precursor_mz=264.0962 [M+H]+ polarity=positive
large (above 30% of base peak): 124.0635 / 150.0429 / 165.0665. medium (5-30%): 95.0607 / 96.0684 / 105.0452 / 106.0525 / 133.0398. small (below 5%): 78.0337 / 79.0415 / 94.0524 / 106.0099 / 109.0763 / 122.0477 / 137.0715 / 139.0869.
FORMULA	C10H12F3N3O2
GROUPS	methoxy, urea, pyridine, trifluoromethyl
SMILES	COc1ncc(C)cc1NC(=O)NCC(F)(F)F
INSTRUMENT	Bruker timsTOF Pro 2
COLLISION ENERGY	40 eV
CCS	158.6
